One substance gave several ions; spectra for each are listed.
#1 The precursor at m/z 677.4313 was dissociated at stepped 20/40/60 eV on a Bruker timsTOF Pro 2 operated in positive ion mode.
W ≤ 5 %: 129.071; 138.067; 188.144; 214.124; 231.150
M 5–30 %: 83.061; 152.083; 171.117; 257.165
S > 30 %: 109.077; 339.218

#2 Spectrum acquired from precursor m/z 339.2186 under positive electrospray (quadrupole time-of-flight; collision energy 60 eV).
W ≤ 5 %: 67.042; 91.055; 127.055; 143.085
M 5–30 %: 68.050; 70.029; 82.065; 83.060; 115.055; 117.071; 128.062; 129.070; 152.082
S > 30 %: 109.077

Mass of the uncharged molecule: 338.2120 from 677.4313 as [2M+H]+, 338.2113 from 339.2186 as [M+H]+.
{"formula": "C20H26N4O", "fragments": "from the [2M+H]+ precursor, 339.218 C20H27N4O+; 257.165 C16H21N2O+; 171.117 C13H15+; 109.077 C6H9N2+; 83.061 C4H7N2+", "smiles": "CC(NC(=O)NCC1CC12CCCc1ccccc12)c1cnn(C)c1"}
